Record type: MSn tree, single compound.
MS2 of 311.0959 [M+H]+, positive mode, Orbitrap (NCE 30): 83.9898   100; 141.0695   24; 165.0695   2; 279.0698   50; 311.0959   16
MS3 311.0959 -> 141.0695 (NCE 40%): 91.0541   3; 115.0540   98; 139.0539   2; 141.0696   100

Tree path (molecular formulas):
C16H15N4OS+ -(C5H6N4OS)-> C11H9+
Formula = C16H14N4OS
Smiles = COCc1nnc2sc(Cc3cccc4ccccc34)nn12
